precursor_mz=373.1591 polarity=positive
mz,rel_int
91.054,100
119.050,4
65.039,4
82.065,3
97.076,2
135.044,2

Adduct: [M+H]+
Formula: C20H24N2O3S
Diagnostic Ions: 91.054 = benzyl/tropylium
Smiles: CC1CC(NS(=O)(=O)c2ccc3c(c2)CCO3)CN1Cc1ccccc1
Instrument: Bruker timsTOF Pro 2
Collision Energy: 60 eV
Ccs: 186.9
